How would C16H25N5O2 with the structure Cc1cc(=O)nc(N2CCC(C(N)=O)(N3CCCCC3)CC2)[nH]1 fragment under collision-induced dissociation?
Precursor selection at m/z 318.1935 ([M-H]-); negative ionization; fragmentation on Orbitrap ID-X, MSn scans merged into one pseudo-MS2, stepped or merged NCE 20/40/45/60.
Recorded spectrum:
41.0144 52
41.9980 18
81.0458 20
82.0298 34
106.0411 3
107.0253 3
124.0515 80
204.0767 6
206.0925 9
275.1856 5
318.1935 100
